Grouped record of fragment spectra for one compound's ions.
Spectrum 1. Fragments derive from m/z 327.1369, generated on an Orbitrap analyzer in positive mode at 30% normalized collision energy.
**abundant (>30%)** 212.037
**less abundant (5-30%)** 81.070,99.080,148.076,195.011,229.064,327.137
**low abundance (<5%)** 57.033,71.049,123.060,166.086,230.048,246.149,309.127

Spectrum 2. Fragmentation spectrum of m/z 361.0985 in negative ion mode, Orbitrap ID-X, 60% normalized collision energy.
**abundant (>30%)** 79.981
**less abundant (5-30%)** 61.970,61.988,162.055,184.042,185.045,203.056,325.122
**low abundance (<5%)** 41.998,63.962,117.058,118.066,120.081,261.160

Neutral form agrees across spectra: 326.1296 from 327.1369 as [M+H]+; 326.1291 from 361.0985 as [M+Cl]-.
formula: C15H22N2O4S
fragments: from the [M+Cl]- precursor, 325.122 C15H21N2O4S-, 118.066 C8H8N-, 79.981 H2NO2S-, 63.962 O2S-, 61.970 NOS-
smiles: Cc1cc(C(=O)NC2CCCOCC2)cc(S(N)(=O)=O)c1C
